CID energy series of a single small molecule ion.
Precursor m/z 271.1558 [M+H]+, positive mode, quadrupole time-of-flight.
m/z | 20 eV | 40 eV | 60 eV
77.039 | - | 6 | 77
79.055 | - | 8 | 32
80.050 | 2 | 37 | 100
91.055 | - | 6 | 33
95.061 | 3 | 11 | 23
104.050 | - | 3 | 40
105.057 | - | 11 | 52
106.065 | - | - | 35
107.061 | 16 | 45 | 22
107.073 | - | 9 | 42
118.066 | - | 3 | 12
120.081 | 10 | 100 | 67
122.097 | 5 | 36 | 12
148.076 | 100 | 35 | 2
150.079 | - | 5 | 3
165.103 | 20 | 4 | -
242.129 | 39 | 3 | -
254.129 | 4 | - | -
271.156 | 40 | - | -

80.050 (C5H6N+) becomes the base peak at high energy, while 148.076 (C9H10NO+) holds that role at low energy.
Fragments	242.129 C14H16N3O+; 165.103 C9H13N2O+; 148.076 C9H10NO+; 122.097 C8H12N+; 120.081 C8H10N+; 118.066 C8H8N+; 107.073 C7H9N+; 107.061 C6H7N2+
Formula	C15H18N4O
Smiles	CN(C)c1cccc(C(=O)N2CCc3nc[nH]c3C2)c1
